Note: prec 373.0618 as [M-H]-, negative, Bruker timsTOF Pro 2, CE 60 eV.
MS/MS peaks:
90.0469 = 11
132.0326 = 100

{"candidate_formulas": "C16H14N4O5S (+1.6 ppm), C23H15ClO3 (-5.1 ppm), C16H15ClN6OS (-6.9 ppm), C20H14N4S2 (+8.3 ppm), C11H18Cl2F2N6S (+8.6 ppm); 175 CHNOPSFCl formulas within 10 ppm", "formula": "C16H14N4O5S", "fragments": "90.0469 C7H6-", "groups": "carboxylic acid; sulfone; methoxy; benzene ring", "smiles": "COc1ccc(-n2nnnc2S(=O)(=O)Cc2cccc(C(=O)O)c2)cc1", "name": "3-({[1-(4-methoxyphenyl)-1H-1,2,3,4-tetrazol-5-yl]sulfonyl}methyl)benzoic acid"}
